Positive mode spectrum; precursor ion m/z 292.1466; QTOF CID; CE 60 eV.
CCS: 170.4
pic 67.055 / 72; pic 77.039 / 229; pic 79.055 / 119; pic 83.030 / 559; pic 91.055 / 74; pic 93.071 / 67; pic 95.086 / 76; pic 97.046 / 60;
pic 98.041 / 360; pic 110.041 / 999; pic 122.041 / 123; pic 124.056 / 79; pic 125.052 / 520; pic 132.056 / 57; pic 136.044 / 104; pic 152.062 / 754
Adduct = [M+H]+
Candidate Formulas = C7H20ClF2N7O (+2.5 ppm), C15H18FN3O2 (+3.5 ppm), C8H15F2N9O (+8.8 ppm), C10H21N5O3S (+9.7 ppm); 21 CHNOPSFCl formulas within 10 ppm
Formula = C15H18FN3O2
Rdbe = 8
Smiles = O=C(CCC1CCOCC1)Nc1n[nH]c2cc(F)ccc12
